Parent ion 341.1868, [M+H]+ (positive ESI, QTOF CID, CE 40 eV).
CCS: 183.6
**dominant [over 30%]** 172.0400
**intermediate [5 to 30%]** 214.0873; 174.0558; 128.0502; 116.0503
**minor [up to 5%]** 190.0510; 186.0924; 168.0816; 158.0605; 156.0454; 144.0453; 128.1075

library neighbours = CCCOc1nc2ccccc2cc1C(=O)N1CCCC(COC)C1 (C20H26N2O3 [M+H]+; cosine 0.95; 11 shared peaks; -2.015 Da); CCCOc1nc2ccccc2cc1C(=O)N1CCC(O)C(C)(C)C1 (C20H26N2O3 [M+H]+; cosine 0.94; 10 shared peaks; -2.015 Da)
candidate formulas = C20H24N2O3 (+2.4 ppm), C13H21FN8O2 (+7.0 ppm), C18H23F3N2O (+9.6 ppm); 41 CHNOPSFCl formulas within 10 ppm
formula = C20H24N2O3
precursor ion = C20H25N2O3+
fragments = 214.0873 C13H12NO2+; 186.0924 C12H12NO+; 174.0558 C10H8NO2+; 172.0400 C10H6NO2+; 128.0502 C9H6N+; 116.0503 C8H6N+
smiles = CCCOc1nc2ccccc2cc1C(=O)N1CCC2OCCC2C1
